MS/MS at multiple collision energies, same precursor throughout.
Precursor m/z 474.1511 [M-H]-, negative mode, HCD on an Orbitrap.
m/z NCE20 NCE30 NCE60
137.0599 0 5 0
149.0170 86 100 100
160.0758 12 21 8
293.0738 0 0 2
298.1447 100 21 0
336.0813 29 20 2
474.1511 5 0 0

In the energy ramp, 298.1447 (C18H20NO3-) starts as the base peak and 149.0170 (C7H5N2S-) ends as it.
- Assigned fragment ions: 336.0813 C18H14N3O2S-; 298.1447 C18H20NO3-; 160.0758 C10H10NO-; 149.0170 C7H5N2S-
- What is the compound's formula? C26H25N3O4S
- Name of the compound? N-(1,3-BENZOTHIAZOL-2-YL)-4-(2,4-DIMETHOXYPHENYL)-2-METHYL-5-OXO-1,4,5,6,7,8-HEXAHYDROQUINOLINE-3-CARBOXAMIDE
- SMILES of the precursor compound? COc1ccc(C2C(C(=O)Nc3nc4ccccc4s3)=C(C)NC3=C2C(=O)CCC3)c(OC)c1
